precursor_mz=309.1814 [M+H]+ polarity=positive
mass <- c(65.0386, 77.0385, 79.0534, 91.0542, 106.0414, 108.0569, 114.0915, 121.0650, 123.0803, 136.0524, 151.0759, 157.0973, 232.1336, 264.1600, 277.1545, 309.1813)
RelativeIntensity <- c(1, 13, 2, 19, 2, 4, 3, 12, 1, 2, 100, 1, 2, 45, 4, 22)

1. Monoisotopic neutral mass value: 308.1736
2. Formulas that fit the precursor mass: C16H30ClFS (+0.1 ppm), C16H24N2O4 (+1.7 ppm), C11H25ClN6O2 (+4.5 ppm), C14H23F3N2O2 (+9.6 ppm); 22 CHNOPSFCl formulas within 10 ppm
3. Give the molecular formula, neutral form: C16H24N2O4
4. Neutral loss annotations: CH3NO (formamide (or NH3 + CO)) to 264.1600
5. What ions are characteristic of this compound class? 91.0542 = benzyl/tropylium; 77.0385 = phenyl
6. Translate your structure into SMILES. COCC1(C(N)=O)CCCN1Cc1cc(OC)cc(OC)c1
7. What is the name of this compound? 1-[(3,5-dimethoxyphenyl)methyl]-2-(methoxymethyl)pyrrolidine-2-carboxamide
8. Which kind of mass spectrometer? Bruker timsTOF Pro 2
9. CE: stepped 20/40/60 eV
10. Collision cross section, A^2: 174.1
